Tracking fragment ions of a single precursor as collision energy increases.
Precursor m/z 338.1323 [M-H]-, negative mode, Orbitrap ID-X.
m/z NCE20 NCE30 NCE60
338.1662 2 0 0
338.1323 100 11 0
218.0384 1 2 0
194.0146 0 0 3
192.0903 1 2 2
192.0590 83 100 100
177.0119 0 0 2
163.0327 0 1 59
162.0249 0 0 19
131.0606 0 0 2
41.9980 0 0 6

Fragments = 163.0327 C8H7N2S-, 162.0249 C8H6N2S-
Formula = C19H21N3OS
Smiles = CCC(C(=O)NCCc1ncc(-c2cccs2)[nH]1)c1ccccc1
